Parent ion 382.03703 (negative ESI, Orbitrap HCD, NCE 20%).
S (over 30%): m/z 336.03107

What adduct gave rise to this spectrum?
[M+HCOO]-
If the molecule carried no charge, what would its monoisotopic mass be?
337.0385
Possible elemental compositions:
C9H10F2N5O5P (+0.2 ppm), C8H12ClF4N5OS (+0.3 ppm), C15H13Cl2N3O2 (+1.0 ppm), C12H9FN5O4P (+3.6 ppm), C21H7NO4 (+3.9 ppm); 48 CHNOPSFCl formulas within 5 ppm
Candidate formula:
C15H13Cl2N3O2
Detected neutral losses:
CH2O2 (formic acid from the adduct) to 336.03107
What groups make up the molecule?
amide; benzene ring; pyridine; aryl chloride
Which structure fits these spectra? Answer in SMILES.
O=C(NCCNC(=O)c1ccc(Cl)c(Cl)c1)c1ccncc1
